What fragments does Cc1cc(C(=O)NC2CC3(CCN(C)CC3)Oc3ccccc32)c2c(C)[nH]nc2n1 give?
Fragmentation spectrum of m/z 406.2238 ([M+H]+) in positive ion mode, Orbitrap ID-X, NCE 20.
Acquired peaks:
Ion m/z | rel. int.
216.138 | 100
406.224 | 28
112.112 | 8
44.049 | 6
295.119 | 4
